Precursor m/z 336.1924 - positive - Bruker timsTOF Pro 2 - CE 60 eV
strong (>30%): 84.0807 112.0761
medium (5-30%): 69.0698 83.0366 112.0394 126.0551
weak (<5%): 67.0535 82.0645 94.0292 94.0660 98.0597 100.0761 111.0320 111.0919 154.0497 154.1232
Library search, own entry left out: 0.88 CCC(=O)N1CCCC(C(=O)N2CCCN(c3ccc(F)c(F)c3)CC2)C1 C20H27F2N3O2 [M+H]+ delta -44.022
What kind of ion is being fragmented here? [M+H]+
What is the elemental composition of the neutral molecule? C17H25N3O4
Peak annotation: 126.0551 C6H8NO2+, 112.0761 C6H10NO+, 84.0807 C5H10N+
Name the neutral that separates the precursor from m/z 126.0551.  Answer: C11H18N2O2
Please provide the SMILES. COc1cc(CCC(=O)N2CCCC(C(=O)NCC3CC3)C2)on1
